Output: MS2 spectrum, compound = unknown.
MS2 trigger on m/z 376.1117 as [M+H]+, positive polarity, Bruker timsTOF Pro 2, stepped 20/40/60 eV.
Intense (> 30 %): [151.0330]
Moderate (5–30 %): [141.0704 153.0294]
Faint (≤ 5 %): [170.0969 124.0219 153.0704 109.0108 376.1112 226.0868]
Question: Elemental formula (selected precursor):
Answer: C21H18N3O2S+
Question: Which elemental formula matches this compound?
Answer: C21H17N3O2S
Question: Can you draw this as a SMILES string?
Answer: O=C(Cc1cccc2ccccc12)NCC(=O)Nc1nc2ccccc2s1
